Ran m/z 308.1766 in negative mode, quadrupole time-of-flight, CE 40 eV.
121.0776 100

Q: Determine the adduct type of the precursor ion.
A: [M-H]-
Q: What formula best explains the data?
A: C19H23N3O
Q: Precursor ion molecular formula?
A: C19H22N3O-
Q: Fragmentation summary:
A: 121.0776 C7H9N2-
Q: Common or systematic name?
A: 1-(2,6-dimethylpyridin-3-yl)-3-[(2-methyl-2,3-dihydro-1H-inden-2-yl)methyl]urea
Q: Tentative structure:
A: Cc1ccc(NC(=O)NCC2(C)Cc3ccccc3C2)c(C)n1
